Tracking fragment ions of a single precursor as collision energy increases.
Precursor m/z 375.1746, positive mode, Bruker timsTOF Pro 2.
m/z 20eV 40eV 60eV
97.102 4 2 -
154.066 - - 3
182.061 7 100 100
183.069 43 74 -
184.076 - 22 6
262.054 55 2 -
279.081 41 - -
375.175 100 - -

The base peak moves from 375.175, C20H27N2O3S+, at the lowest energy to 182.061, C12H8NO+, at the highest.
How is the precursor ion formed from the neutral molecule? [M+H]+. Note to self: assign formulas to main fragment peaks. 279.081 C13H15N2O3S+; 262.054 C13H12NO3S+; 183.069 C12H9NO+; 182.061 C12H8NO+. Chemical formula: C20H26N2O3S. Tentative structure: CC(NCc1cccnc1Oc1cccc(S(C)(=O)=O)c1)C1CCCC1.
